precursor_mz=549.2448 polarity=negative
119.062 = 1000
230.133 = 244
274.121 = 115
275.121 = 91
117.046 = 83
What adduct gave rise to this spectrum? [2M-H]-. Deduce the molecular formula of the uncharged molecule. C14H17N3O3. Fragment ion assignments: 274.121 C14H16N3O3-, 119.062 C7H7N2-, 117.046 C7H5N2-. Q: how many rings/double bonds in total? 8. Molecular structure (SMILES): C1CCN(C(=O)c2cncnc2C2CC2)CC1C(=O)O. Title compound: 1-(4-cyclopropylpyrimidine-5-carbonyl)piperidine-3-carboxylic acid. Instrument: Bruker timsTOF Pro 2. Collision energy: 60 eV. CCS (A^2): 230.3.
